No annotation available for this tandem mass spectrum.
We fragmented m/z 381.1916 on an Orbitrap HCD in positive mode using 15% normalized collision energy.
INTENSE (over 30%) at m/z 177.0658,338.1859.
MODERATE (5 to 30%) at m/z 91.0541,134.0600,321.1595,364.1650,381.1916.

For [M+H]+ the neutral molecule weighs 381.1916 - 1.0073 = 380.1843.
Candidates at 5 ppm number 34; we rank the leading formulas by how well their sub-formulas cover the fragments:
C21H24N4O3 -1.4 ppm, 100%
C12H26FN8O3P -1.7 ppm, 100%
C11H22F2N10O3 -0.3 ppm, 77%
C14H24N10OS -3.2 ppm, 77%
Rather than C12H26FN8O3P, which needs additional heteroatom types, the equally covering C21H24N4O3 is selected (-1.4 ppm, RDBE 12).
Top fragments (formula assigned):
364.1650 C21H22N3O3+, loss of ammonia (H3N)
338.1859 C20H24N3O2+, loss of isocyanic acid (CHNO)
321.1595 C20H21N2O2+, loss of CH4N2O
177.0658 C9H9N2O2+, loss of C12H16N2O
134.0600 C8H8NO+, loss of C13H17N3O2
Hence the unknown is NC(=O)NCc1ccc(C(=O)NCC2CC(=O)N(Cc3ccccc3)C2)cc1, corresponding to C21H24N4O3.
